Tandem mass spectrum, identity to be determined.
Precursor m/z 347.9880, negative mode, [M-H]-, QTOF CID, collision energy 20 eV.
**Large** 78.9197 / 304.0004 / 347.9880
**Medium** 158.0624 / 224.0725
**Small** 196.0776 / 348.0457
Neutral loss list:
CO2 (carbon dioxide) to 304.0004
What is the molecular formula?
C15H12BrNO4
Proposed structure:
O=C(O)C1Cc2ccccc2CN1C(=O)c1coc(Br)c1
